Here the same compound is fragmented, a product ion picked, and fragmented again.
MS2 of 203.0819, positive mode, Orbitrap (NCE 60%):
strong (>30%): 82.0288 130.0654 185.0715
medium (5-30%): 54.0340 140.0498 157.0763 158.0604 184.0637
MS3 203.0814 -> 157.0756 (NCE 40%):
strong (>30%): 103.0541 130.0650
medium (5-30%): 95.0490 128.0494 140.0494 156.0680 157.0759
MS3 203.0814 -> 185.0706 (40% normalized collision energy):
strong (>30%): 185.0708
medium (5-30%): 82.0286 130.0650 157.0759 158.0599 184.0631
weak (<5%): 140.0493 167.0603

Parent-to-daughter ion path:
C11H11N2O2+ -(CH2O2)-> C10H9N2+
C11H11N2O2+ -(H2O)-> C11H9N2O+
Question: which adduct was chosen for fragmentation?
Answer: [M+H]+
Question: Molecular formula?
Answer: C11H10N2O2
Question: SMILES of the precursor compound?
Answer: O=c1c2ccccc2nc2n1CCC2O
Question: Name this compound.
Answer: Vasicinone
Question: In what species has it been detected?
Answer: Justicia adhatoda, Peganum harmala, Peganum nigellastrum, Nitraria sibirica and others
